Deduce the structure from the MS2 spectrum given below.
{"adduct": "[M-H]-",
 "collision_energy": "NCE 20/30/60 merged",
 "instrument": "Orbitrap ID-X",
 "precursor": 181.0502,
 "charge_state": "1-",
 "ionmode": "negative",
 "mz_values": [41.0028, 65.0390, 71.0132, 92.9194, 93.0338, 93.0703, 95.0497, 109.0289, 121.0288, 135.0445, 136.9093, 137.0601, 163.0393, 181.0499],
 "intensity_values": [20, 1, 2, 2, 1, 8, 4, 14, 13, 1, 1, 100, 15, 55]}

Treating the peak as [M-H]- leaves a neutral of 181.0502 + 1.0073 = 182.0575 Da.
3 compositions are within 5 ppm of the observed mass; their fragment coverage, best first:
C9H10O4 -2.4 ppm, 99%
C7H12F2OS -1.2 ppm, 26%
C4H11ClN4O2 +2.3 ppm, 12%
The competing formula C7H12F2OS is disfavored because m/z 137.0601, explained by C9H10O4 as C8H9O2-, is not a subformula ion of it.
Since C9H10O4 explains more fragment intensity than any rival, it was chosen (-2.4 ppm, RDBE 5).
Reading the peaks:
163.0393 C9H7O3-, loss of water (H2O)
137.0601 C8H9O2-, loss of carbon dioxide (CO2)
121.0288 C7H5O2-, loss of acetic acid (C2H4O2)
109.0289 C6H5O2-, loss of C3H4O2
95.0497 C6H7O-, loss of C3H2O3
93.0703 C7H9-, loss of C2O4
41.0028 C2HO-, loss of C7H8O3
What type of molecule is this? Phenylpropanoids and polyketides > Phenylpropanoic acids
So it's O=C(O)CCc1ccc(O)cc1O, which fits C9H10O4.
